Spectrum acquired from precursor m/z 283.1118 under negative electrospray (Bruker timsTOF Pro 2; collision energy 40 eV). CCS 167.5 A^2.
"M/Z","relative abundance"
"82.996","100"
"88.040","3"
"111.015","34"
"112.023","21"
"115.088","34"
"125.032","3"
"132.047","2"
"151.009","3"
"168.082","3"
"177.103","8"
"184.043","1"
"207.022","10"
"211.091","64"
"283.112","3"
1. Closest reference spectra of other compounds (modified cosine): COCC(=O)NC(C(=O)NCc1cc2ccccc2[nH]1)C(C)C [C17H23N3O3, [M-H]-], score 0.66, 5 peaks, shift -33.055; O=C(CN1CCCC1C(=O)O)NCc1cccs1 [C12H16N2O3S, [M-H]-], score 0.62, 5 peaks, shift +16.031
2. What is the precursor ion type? [M-H]-
3. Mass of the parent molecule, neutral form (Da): 284.1195
4. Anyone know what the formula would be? C13H20N2O3S
5. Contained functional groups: amide, methoxy, thiophene
6. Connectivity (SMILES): COCC(=O)NC(C(=O)NCc1ccsc1)C(C)C
